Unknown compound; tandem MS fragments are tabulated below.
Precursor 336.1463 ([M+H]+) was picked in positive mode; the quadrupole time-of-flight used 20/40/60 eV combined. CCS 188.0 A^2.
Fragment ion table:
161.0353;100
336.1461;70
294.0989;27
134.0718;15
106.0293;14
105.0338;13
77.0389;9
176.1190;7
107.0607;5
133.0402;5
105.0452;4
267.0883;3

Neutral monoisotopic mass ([M+H]+): 336.1463 - 1.0073 = 335.1390 Da
49 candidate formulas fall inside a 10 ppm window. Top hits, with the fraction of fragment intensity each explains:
C15H18FN5O3 -1.0 ppm, 85%
C18H17N5O2 +2.4 ppm, 100%
C16H22N3O3P -2.6 ppm, 85%
C17H22ClN3O2 -3.1 ppm, 85%
C10H22ClN9S -5.1 ppm, 85%
Most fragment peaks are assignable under C18H17N5O2, so it is kept (+2.4 ppm, RDBE 13).
Reading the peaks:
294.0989 C15H12N5O2+, loss of propene (C3H6)
176.1190 C10H14N3+, loss of C8H4N2O2
161.0353 C8H5N2O2+, loss of C10H13N3
134.0718 C7H8N3+, loss of C11H10N2O2
77.0389 C6H5+, loss of C12H13N5O2; phenyl
Candidate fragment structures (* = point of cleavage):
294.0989 *n1ncc2cc(NC(=O)c3cc(-c4ccco4)[nH]n3)ccc21
176.1190 *Nc1ccc2c(cnn2C(C)C)c1
161.0353 *C(=O)c1cc(-c2ccco2)[nH]n1
134.0718 *Nc1ccc2c(cnn2*)c1
Candidate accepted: CC(C)n1ncc2cc(NC(=O)c3cc(-c4ccco4)[nH]n3)ccc21, C18H17N5O2.
